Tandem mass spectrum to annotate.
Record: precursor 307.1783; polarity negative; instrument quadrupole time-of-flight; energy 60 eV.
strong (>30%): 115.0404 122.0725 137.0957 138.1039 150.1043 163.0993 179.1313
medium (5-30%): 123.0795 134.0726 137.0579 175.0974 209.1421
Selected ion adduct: [M-H]-
Identify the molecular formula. C15H24N4O3
Proposed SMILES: CC(C)(C)c1n[nH]c(C2CN(C(=O)C3CCCO3)CCO2)n1
